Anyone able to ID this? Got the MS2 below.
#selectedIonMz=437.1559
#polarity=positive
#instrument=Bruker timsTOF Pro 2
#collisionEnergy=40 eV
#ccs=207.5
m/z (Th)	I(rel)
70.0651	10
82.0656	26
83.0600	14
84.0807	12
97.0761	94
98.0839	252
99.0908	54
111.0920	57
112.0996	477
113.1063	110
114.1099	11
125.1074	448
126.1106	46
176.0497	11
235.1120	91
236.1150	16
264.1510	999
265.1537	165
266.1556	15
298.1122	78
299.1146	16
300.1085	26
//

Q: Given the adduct [M+H]+, what is the neutral mass? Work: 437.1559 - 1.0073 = 436.1486 Da.
Only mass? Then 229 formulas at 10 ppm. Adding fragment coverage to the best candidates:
C16H21ClN10O3 -0.1 ppm, 98%
C15H21N10O4P +0.3 ppm, 98%
C20H24N2O9 +1.0 ppm, 98%
C21H23ClF2N4O2 +2.0 ppm, 98%
Fragments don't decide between C21H23ClF2N4O2 and C20H24N2O9 here. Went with C21H23ClF2N4O2 (+2.0 ppm, RDBE 11).
Fragment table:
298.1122 C14H18ClFN3O+, loss of C7H6FNO
264.1510 C14H19FN3O+, loss of C7H5ClFNO
125.1074 C7H13N2+, loss of C14H11ClF2N2O2
112.0996 C6H12N2+, loss of C15H12ClF2N2O2
111.0920 C6H11N2+, loss of C15H13ClF2N2O2
98.0839 C5H10N2+, loss of C16H14ClF2N2O2
97.0761 C5H9N2+, loss of C16H15ClF2N2O2
Substructure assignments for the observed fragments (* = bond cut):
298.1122 *CN1CCN(C(C)C(=O)Nc2ccc(F)cc2Cl)CC1
264.1510 *C(C)N1CCN(CC(=O)Nc2cccc(F)c2)CC1
125.1074 *CN1CCN(C(*)C)CC1
112.0996 *C(C)N1CCN(*)CC1
Record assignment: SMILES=CC(C(=O)Nc1ccc(F)cc1Cl)N1CCN(CC(=O)Nc2cccc(F)c2)CC1; formula=C21H23ClF2N4O2
